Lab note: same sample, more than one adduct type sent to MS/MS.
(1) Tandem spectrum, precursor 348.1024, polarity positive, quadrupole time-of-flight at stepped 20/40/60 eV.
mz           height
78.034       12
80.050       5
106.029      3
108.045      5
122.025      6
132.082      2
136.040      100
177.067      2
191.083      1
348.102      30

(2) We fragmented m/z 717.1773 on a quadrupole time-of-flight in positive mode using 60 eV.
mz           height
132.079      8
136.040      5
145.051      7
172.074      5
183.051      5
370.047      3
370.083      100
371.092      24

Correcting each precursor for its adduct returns 347.0951 from 348.1024 as [M+H]+; 347.0940 from 717.1773 as [2M+Na]+.
Which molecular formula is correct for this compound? C16H17N3O4S
Major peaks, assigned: from the [2M+Na]+ precursor, 370.083 C16H17N3NaO4S+, 136.040 C7H6NO2+
Annotated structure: COc1ncccc1C(=O)N1CC(S(=O)(=O)Nc2ccccc2)C1
